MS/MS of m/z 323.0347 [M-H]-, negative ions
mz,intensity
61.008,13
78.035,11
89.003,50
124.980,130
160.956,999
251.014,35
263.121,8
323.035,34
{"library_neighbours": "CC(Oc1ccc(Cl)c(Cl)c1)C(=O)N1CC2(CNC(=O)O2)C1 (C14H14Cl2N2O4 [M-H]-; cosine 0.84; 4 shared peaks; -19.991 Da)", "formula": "C15H14Cl2N2O2", "smiles": "CC(Oc1ccc(Cl)cc1Cl)C(=O)NCc1ccncc1", "instrument": "Orbitrap ID-X, MSn scans merged into one pseudo-MS2", "collision_energy": "NCE 15/20/40/60 merged"}
